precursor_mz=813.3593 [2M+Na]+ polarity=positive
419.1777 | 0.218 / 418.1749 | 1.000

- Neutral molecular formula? C22H25N3O4
- What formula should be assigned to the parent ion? C44H50N6NaO8+
- Structural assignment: COc1ccc(OC)c(C(C)NC(=O)CCn2cnc3c(C)cccc3c2=O)c1
- Instrument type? Bruker timsTOF Pro 2
- Energy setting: 60 eV
- CCS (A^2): 268.9
